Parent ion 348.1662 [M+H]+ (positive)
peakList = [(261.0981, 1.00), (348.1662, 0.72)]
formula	C16H21N5O4
precursor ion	C16H22N5O4+
fragments	261.0981 C12H13N4O3+
neutral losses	C4H9NO (morpholine) to 261.0981
smiles	Cc1oc2nc3c(c(=O)n(CCN4CCOCC4)c(=O)n3C)n2c1C
instrument	Orbitrap ID-X
collision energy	NCE 20
